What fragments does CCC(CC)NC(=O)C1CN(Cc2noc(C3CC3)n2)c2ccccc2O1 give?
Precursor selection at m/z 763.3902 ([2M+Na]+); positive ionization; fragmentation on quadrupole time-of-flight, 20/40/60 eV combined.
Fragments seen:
<peaks>
> 86.097   3 [C5H12N+]
> 148.076   8 [C9H10NO+]
> 191.082   2 [C10H11N2O2+]
> 261.160   47 [C15H21N2O2+]
> 393.191   100 [C20H26N4NaO3+]
</peaks>
CCS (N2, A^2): 266.4
